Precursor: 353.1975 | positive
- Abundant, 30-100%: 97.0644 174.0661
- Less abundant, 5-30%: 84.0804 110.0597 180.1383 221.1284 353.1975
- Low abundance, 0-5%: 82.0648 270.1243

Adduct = [M+H]+
Formula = C20H24N4O2
Fragments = 180.1383 C11H18NO+, 174.0661 C9H8N3O+, 110.0597 C6H8NO+, 97.0644 C6H9O+, 84.0804 C5H10N+
Diagnostic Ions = 84.0804 = tetrahydropyridinium (piperidine type)
Smiles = CC1(C)CC1C(=O)N1CCC(Oc2ncc(-c3ccncc3)cn2)CC1
Instrument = Orbitrap ID-X
Collision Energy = 30% (normalized)
